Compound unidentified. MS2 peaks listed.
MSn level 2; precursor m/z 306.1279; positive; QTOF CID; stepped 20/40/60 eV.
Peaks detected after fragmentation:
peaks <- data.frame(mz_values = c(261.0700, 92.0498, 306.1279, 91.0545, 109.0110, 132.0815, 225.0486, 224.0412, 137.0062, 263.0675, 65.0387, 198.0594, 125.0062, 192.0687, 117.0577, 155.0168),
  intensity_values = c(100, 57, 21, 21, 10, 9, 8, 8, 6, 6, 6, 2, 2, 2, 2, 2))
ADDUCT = [M+H]+
FORMULA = C15H19N3O2S
NAME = N,N-dimethyl-2-({[(pyridin-2-yl)methyl]amino}methyl)benzene-1-sulfonamide
SMILES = CN(C)S(=O)(=O)c1ccccc1CNCc1ccccn1
